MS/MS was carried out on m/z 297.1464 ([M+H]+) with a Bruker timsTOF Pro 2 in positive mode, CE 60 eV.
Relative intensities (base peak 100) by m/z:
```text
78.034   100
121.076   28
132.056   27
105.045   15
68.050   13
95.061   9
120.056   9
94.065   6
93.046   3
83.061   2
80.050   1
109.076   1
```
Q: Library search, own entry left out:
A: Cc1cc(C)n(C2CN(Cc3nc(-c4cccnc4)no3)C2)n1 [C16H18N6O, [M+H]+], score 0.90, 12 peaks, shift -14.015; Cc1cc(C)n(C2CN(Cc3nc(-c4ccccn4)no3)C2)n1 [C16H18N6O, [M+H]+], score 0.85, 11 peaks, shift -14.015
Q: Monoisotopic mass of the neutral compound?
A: 296.1386
Q: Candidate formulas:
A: C15H16N6O (+1.9 ppm), C17H22F2S (-6.4 ppm), C10H22FN4O3P (-7.5 ppm); 31 CHNOPSFCl formulas within 10 ppm
Q: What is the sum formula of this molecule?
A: C15H16N6O
Q: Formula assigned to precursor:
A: C15H17N6O+
Q: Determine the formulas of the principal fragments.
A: 132.056 C7H6N3+; 121.076 C7H9N2+; 78.034 C5H4N+
Q: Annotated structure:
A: Cc1cnn(C2CN(Cc3nc(-c4cccnc4)no3)C2)c1
